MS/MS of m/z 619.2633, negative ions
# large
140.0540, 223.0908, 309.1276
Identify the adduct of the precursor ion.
[2M-H]-
What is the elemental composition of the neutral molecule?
C15H22N2O3S
Peak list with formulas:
309.1276 C15H21N2O3S-; 223.0908 C11H15N2OS-; 140.0540 C7H10NS-
What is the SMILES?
CC(CN(C(=O)c1cnc(C(C)(C)C)s1)C1CC1)C(=O)O
Which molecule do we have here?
3-[1-(2-tert-butyl-1,3-thiazol-5-yl)-N-cyclopropylformamido]-2-methylpropanoic acid
Which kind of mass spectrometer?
Bruker timsTOF Pro 2
Which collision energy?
20/40/60 eV combined
CCS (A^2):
245.0
